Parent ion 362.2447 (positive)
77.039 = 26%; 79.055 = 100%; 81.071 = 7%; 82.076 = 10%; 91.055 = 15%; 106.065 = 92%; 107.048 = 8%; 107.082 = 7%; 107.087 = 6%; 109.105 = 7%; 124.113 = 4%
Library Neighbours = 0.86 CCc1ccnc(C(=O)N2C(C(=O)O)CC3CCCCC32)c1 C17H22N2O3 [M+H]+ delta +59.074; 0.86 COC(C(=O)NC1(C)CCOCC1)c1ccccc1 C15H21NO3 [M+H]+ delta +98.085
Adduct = [M+NH4]+
Formula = C20H28N2O3
Precursor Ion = C20H32N3O3+
Smiles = CCOC1CC(NC(=O)Cc2ccc(NC(C)=O)cc2)C12CCCC2
Instrument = Bruker timsTOF Pro 2
Collision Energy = 60 eV
Ccs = 199.1
